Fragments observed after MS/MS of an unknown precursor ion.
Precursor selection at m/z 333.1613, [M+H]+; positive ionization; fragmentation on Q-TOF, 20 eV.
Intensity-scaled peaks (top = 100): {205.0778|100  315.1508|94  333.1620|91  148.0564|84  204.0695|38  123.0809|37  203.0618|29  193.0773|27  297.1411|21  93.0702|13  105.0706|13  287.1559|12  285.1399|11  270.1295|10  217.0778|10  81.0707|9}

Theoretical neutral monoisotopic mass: 332.1536. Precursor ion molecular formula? C18H22FN2O3+. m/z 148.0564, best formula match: C9H7FN+. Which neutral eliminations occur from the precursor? H2O (water) to 315.1508. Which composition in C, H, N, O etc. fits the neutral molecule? C18H21FN2O3. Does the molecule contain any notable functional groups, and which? amide; alcohol; benzene ring; indole; aryl fluoride. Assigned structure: c12cc(F)ccc1ccn2CC(=O)NC1CC(O)C12CCOCC2.
